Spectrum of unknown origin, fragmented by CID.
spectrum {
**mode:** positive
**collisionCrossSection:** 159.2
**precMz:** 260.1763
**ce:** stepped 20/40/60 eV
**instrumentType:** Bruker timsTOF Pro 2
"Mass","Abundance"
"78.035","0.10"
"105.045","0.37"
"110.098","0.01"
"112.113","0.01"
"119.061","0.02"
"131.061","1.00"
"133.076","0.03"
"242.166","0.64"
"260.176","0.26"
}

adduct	[M+H]+
neutral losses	H2O (water) to 242.166
formula	C15H21N3O
smiles	CC(C)(O)C1CCCN1Cc1cn2ccccc2n1
